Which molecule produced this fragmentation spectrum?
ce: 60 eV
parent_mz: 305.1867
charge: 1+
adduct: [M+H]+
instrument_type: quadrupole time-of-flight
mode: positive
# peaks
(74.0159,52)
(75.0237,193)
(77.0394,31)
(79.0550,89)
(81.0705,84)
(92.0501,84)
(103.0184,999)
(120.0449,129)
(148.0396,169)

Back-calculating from [M+H]+, 305.1867 - 1.0073 yields a neutral mass of 304.1794 Da.
Against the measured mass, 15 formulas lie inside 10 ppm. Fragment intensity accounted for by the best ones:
C10H24N8OS +0.1 ppm, 25%
C17H24N2O3 +2.4 ppm, 100%
C15H21FN6 -5.8 ppm, 91%
C17H24F4 -6.5 ppm, 66%
Under C17H24N2O3, m/z 148.0396 reads as C8H6NO2+; under C15H21FN6 it has no valid formula.
Going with C17H24N2O3 here - most fragments fit it, +2.4 ppm off, RDBE 7.
Proposed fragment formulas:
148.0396 C8H6NO2+, loss of C9H19NO
120.0449 C7H6NO+, loss of C10H19NO2
103.0184 C7H3O+, loss of C10H22N2O2
79.0550 C6H7+, loss of C11H18N2O3
75.0237 C6H3+, loss of C11H22N2O3
Likely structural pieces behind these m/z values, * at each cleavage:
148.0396 *C(=O)c1ccc(C(N)=O)cc1
120.0449 *c1ccc(C(N)=O)cc1
75.0237 *c1ccc(*)cc1
The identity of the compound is CCOC1CC(N(C)C(=O)c2ccc(C(N)=O)cc2)C1(C)C, formula C17H24N2O3.
